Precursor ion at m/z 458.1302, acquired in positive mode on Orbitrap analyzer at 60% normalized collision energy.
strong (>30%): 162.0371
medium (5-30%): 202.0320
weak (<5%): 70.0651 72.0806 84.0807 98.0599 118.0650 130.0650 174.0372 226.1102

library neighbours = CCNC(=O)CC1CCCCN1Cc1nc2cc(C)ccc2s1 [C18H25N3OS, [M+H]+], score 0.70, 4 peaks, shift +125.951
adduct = [M+H]+
neutral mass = 457.1227
formula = C23H24ClN3O3S
fragments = 202.0320 C11H8NOS+, 162.0371 C9H8NS+, 130.0650 C9H8N+
groups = amide, methoxy, thioether, benzene ring, indole, pyrrolidine, aryl chloride
smiles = COc1ccc(Cl)cc1NC(=O)CSc1cn(CC(=O)N2CCCC2)c2ccccc12
